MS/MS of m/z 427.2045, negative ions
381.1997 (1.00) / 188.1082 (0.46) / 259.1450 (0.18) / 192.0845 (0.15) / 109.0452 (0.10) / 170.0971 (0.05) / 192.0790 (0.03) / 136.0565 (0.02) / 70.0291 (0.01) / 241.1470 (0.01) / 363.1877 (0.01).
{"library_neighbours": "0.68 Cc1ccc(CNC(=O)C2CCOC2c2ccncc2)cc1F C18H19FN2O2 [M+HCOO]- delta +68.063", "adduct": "[M+HCOO]-", "neutral_mass": "382.2057", "formula": "C23H27FN2O2", "fragments": "381.1997 C23H26FN2O2-, 259.1450 C15H19N2O2-, 188.1082 C12H14NO-", "smiles": "CC(C(=O)NCCc1ccc(F)cc1)N1CC2(CCOCC2)c2ccccc21", "instrument": "Bruker timsTOF Pro 2", "collision_energy": "40 eV", "ccs": "200.6"}
